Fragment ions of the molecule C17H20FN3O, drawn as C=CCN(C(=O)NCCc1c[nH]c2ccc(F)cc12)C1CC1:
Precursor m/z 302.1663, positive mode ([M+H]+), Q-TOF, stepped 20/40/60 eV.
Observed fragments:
81.071|4 [C6H9+] 84.045|3 [C4H6NO+] 96.081|3 [C6H10N+] 98.097|100 [C6H12N+] 115.055|6 124.076|20 [C7H10NO+] 135.061|2 161.064|5 [C10H8FN+] 162.072|26 [C10H9FN+] 302.167|2 [C17H21FN3O+]
CCS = 164.5
